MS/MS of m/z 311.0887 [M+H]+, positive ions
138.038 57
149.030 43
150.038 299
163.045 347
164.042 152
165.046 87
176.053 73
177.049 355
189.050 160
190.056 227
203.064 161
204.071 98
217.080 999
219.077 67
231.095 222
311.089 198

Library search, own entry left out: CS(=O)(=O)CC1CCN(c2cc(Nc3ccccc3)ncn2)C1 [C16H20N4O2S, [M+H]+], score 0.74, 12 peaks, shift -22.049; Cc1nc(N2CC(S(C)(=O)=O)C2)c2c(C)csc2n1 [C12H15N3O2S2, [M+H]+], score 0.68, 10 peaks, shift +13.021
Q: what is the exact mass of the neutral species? 310.0810
Candidate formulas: C14H18N2O2S2 (+1.5 ppm), C8H15ClF4N4O2 (-1.8 ppm), C11H11FN6O4 (-3.7 ppm), C11H17ClF2N4S (-5.3 ppm), C8H12F2N6O5 (-7.4 ppm); 65 CHNOPSFCl formulas within 10 ppm
Molecular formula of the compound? C14H18N2O2S2
Main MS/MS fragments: 217.080 C12H13N2S+, 177.049 C9H9N2S+, 150.038 C8H8NS+
Structure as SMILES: Cc1cccc2nc(N3CCCC3CS(C)(=O)=O)sc12
MS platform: Bruker timsTOF Pro 2
Collision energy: 40 eV
CCS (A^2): 164.9
